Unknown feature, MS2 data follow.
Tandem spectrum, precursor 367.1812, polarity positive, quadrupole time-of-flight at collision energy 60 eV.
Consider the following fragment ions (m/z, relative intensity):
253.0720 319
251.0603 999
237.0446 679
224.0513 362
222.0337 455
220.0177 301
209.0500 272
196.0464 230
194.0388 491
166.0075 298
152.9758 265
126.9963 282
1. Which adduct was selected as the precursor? [M+H]+
2. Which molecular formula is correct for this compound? C17H26N4O3S
3. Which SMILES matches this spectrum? C(C)Cn1c(=O)n(C)c(=O)c2c(SCC(C)(C)O)nc(C(C)C)nc21
